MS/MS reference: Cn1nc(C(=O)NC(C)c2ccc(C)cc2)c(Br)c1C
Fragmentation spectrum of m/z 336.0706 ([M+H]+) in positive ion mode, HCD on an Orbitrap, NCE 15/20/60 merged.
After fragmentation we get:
|mass/charge|INTENSITY|
|---|---|
|56.049|32|
|91.054|118|
|117.070|90|
|119.085|580|
|200.966|339|
|217.992|999|
|336.071|59|
